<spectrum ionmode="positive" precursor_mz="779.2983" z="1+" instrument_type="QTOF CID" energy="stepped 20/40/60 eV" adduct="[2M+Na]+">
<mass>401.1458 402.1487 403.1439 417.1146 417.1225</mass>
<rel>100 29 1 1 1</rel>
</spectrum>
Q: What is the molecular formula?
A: C20H21F3N2O2
